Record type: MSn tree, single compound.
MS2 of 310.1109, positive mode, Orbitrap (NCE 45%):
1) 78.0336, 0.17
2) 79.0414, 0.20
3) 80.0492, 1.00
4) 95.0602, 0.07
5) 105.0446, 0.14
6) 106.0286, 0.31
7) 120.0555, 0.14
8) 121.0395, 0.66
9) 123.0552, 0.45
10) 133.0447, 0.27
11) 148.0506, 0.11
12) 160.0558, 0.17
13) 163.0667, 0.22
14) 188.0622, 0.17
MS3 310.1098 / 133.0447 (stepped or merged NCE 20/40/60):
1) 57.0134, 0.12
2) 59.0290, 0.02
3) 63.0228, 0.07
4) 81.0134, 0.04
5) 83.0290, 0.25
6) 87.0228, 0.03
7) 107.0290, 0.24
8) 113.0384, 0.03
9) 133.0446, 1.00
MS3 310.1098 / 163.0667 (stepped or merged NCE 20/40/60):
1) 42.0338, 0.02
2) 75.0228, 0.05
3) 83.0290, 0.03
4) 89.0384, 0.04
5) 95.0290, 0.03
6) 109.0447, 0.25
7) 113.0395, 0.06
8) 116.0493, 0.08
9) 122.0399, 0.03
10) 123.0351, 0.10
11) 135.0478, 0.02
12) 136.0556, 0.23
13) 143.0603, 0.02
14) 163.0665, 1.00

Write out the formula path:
C16H13FN5O+, minus C7H5N3O gives C9H8FN2+
So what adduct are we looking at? [M+H]+. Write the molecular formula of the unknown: C16H12FN5O. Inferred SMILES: O=C(NN=Cc1cn[nH]c1-c1ccc(F)cc1)c1ccncc1. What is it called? N'-{[3-(4-fluorophenyl)-1H-pyrazol-4-yl]methylene}isonicotinohydrazide.
